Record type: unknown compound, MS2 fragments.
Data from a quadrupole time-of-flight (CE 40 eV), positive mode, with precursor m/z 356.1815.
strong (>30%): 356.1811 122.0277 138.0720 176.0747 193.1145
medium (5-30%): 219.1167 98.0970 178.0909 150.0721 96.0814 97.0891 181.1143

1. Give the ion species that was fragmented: [M+H]+
2. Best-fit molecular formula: C17H26FN3O2S
3. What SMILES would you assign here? c1cccc(F)c1N1CCN(CC2CCCN(S(C)(=O)=O)C2)CC1
